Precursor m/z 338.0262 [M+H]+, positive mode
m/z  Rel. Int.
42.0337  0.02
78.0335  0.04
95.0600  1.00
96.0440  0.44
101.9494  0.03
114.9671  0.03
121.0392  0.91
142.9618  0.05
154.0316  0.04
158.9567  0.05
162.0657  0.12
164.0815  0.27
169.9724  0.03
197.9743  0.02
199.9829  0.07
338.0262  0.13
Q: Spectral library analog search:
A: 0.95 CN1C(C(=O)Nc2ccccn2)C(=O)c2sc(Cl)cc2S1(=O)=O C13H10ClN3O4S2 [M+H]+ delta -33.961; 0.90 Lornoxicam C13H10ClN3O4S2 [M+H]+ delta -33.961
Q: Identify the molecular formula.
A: C13H11N3O4S2
Q: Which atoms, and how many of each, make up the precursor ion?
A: C13H12N3O4S2+
Q: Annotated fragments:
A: 199.9829 C7H6NO2S2+; 164.0815 C8H10N3O+; 162.0657 C8H8N3O+; 158.9567 C5H3O2S2+; 154.0316 C7H8NOS+; 142.9618 C5H3OS2+; 121.0392 C6H5N2O+; 95.0600 C5H7N2+
Q: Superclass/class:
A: Amino acids, peptides, and analogues
Q: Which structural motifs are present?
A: amide, sulfonamide, pyridine, thiophene
Q: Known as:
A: tenoxicam
Q: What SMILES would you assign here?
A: CN1C(C(=O)Nc2ccccn2)=C(O)c2sccc2S1(=O)=O
Q: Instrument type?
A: Orbitrap ID-X
Q: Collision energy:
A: stepped or merged NCE 20/30/60
